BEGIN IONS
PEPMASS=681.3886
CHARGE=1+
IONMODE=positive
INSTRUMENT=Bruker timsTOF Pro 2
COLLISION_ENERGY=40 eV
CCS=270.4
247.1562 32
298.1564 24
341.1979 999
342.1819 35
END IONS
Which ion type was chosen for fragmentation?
[2M+H]+
Assigned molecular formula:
C19H24N4O2
What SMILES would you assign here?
O=C(c1cc(C2CC2)[nH]n1)N1CCN(CCOc2ccccc2)CC1
